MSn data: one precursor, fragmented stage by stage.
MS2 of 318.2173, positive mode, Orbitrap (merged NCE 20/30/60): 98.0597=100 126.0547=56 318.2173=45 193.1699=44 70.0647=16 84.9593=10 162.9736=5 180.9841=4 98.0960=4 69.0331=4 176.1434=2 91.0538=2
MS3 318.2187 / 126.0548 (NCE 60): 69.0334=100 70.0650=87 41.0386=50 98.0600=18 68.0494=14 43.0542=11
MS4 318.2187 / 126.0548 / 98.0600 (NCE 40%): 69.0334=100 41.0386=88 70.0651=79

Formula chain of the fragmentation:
C18H28N3O2+, minus C12H20N2 gives C6H8NO2+, minus CO gives C5H8NO+
Question: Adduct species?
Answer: [M+H]+
Question: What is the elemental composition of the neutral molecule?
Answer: C18H27N3O2
Question: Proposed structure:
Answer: C1CCN(CC(=O)N2N=C3CCCCC3C23CCCCC3)C1=O
